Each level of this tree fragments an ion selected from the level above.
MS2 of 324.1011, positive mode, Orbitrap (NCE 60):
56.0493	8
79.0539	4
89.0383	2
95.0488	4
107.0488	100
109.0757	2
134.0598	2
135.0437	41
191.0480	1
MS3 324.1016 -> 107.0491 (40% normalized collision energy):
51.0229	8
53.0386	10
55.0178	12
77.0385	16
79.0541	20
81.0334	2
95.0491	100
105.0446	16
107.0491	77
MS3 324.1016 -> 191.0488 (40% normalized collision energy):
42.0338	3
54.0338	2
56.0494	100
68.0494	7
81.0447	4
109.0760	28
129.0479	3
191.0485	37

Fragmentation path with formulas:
C14H18N3O4S+ -(C7H11N3O3S)-> C7H7O+
1. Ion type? [M+H]+
2. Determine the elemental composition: C14H17N3O4S
3. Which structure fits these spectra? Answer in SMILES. CCn1cc(S(=O)(=O)NCc2ccc(C(=O)O)cc2)nc1C
